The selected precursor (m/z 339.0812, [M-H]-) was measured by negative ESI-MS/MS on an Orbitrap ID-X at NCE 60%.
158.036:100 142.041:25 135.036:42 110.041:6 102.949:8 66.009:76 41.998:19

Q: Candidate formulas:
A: C16H10F2N6O (+0.2 ppm), C18H13F5O (-0.5 ppm), C11H16N8OS2 (-1.1 ppm), C14H20F3O2PS (+3.2 ppm); 51 CHNOPSFCl formulas within 5 ppm
Q: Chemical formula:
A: C16H10F2N6O
Q: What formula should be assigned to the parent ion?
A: C16H9F2N6O-
Q: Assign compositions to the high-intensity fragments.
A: 110.041 C6H5FN-
Q: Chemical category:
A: Benzenoids > Benzene and substituted derivatives > Aniline and substituted anilines
Q: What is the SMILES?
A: Fc1ccccc1Nc1nc2nonc2nc1Nc1ccccc1F
